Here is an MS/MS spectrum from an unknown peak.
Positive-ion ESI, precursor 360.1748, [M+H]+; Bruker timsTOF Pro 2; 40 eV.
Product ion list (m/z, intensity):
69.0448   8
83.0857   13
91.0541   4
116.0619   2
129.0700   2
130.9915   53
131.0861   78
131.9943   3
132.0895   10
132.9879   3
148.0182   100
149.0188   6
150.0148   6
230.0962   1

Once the [M+H]+ adduct is accounted for, M = 360.1748 - 1.0073 = 359.1675 Da.
Mass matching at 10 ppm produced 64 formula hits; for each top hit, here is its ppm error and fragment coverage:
C16H26FN3O3S -1.0 ppm, 99%
C19H25N3O2S +2.2 ppm, 99%
C9H23F2N9O2S +3.3 ppm, 99%
Tie-break: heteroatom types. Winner C19H25N3O2S (+2.2 ppm, RDBE 9); runner-up C16H26FN3O3S needs more element kinds.
What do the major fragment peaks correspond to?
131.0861 C10H11+, loss of C9H15N3O2S
130.9915 C3H3N2O2S+, loss of C16H23N
91.0541 C7H7+, loss of C12H19N3O2S; benzyl/tropylium
83.0857 C6H11+, loss of C13H15N3O2S
69.0448 C3H5N2+, loss of C16H21NO2S
For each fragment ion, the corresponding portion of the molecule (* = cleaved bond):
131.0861 *C1CCc2cc(C)ccc21
130.9915 *n1cc(S(*)(=O)=O)cn1
91.0541 *c1ccc(C)cc1*
83.0857 *C1CCCCC1
On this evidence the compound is 1-cyclohexyl-N-(5-methyl-2,3-dihydro-1H-inden-1-yl)-1H-pyrazole-4-sulfonamide (C19H25N3O2S), SMILES Cc1ccc2c(c1)CCC2NS(=O)(=O)c1cnn(C2CCCCC2)c1.
